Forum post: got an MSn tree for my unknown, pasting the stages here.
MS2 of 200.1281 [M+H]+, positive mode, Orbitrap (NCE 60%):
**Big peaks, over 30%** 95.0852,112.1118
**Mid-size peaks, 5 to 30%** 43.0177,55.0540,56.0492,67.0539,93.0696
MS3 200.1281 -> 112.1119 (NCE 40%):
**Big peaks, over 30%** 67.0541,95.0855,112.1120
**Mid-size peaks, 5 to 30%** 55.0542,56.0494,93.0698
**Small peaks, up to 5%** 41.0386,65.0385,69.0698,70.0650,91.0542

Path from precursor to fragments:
C10H18NO3+ -(C3H4O3)-> C7H14N+
Which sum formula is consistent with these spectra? C10H17NO3
What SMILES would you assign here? C1CC(NC(C)=O)(C(=O)O)CCC1C
